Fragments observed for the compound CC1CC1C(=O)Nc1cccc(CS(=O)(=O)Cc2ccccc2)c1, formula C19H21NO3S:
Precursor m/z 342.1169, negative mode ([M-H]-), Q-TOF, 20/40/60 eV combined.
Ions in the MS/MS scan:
187.1003|999 = C12H13NO-
342.1175|874 = C19H20NO3S-
105.0590|210 = C7H7N-
278.1555|66
132.0456|52 = C8H6NO-
155.0163|27 = C7H7O2S-
63.9634|22 = O2S-
